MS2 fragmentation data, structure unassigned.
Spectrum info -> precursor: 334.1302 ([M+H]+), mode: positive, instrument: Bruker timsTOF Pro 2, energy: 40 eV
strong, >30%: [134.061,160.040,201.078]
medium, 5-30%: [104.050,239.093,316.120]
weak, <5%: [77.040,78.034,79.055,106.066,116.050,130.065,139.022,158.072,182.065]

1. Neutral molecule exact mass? 333.1226
2. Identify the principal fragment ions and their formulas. 239.093 C13H11N4O+; 201.078 C10H9N4O+; 160.040 C9H6NO2+; 134.061 C8H8NO+; 104.050 C7H6N+
3. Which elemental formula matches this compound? C18H15N5O2
4. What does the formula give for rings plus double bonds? 14
5. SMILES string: Cc1ccc2oc(C(=O)Nc3cc(C)nn3-c3ccccn3)cc2n1
